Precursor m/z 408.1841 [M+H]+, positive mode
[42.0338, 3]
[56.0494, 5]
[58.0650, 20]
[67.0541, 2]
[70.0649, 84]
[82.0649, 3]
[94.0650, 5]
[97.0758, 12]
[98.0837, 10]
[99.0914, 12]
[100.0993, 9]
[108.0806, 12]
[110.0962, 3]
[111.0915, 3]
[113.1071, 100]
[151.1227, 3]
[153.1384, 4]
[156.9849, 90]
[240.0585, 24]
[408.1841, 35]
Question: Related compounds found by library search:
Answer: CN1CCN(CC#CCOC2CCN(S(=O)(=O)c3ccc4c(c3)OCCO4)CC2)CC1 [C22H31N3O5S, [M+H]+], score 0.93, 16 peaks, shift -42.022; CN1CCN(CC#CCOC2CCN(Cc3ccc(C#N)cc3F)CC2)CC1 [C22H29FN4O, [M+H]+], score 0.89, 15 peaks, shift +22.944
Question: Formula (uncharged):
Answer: C21H27ClFN3O2
Question: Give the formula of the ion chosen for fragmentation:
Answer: C21H28ClFN3O2+
Question: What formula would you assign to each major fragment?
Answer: 240.0585 C12H12ClFNO+; 156.9849 C7H3ClFO+; 113.1071 C6H13N2+; 70.0649 C4H8N+; 58.0650 C3H8N+
Question: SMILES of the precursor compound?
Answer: C1CC(OCC#CCN2CCN(C)CC2)CCN1C(=O)c1c(F)cccc1Cl
Question: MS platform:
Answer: Orbitrap ID-X
Question: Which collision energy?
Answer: NCE 45%
